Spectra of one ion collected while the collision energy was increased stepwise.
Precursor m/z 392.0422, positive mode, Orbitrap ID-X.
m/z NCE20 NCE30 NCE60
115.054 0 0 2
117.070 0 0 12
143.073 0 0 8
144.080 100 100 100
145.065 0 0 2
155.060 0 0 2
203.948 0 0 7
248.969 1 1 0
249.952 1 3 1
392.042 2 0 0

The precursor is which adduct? [M+H]+. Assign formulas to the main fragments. 144.080 C10H10N+. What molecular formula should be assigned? C17H18BrN3OS. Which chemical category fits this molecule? Indoles. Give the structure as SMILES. CC(C)c1sc(Br)nc1C(=O)NCCc1c[nH]c2ccccc12.
